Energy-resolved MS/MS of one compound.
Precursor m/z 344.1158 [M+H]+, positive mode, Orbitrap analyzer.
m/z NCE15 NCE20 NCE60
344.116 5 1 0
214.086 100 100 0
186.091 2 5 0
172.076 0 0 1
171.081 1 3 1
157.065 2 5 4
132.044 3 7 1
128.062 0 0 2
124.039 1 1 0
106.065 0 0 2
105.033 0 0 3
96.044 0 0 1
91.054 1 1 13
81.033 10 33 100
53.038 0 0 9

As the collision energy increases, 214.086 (C13H12NO2+) gives way to 81.033 (C5H5O+) as the dominant ion.
Candidate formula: C18H18ClN3O2
Best-matching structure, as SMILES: Cc1nn(Cc2ccc(C(=O)NCc3ccccc3)o2)c(C)c1Cl
